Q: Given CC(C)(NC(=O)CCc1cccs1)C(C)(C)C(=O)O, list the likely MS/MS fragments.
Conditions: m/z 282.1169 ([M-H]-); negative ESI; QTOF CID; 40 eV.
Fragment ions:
'111.0273': 100 = C6H7S-; '82.0292': 39 = C4H4NO-; '154.0330': 26 = C7H8NOS-; '120.0461': 12 = C7H6NO-; '109.0109': 7 = C6H5S-; '87.0444': 6 = C4H7O2-; '144.1040': 6 = C7H14NO2-; '96.0031': 3 = C5H4S-
CCS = 169.5
